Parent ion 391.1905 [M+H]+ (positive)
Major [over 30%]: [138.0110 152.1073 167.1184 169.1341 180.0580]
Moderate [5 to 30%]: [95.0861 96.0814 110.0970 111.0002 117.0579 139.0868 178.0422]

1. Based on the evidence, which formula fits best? C20H27ClN4O2
2. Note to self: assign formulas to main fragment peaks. 180.0580 C10H11ClN+; 178.0422 C10H9ClN+; 169.1341 C9H17N2O+; 167.1184 C9H15N2O+; 152.1073 C9H14NO+; 138.0110 C7H5ClN+; 96.0814 C6H10N+; 95.0861 C7H11+
3. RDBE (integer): 9
4. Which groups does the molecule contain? lactam; aniline nitrogen; urea; benzene ring; piperidine; pyrrolidine; aryl chloride
5. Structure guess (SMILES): C1CN(c2ccc(Cl)cc2)CC1NC(=O)N1CCC2(CCN(C)C2=O)CC1
6. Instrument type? Bruker timsTOF Pro 2
7. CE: 60 eV
8. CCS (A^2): 195.0
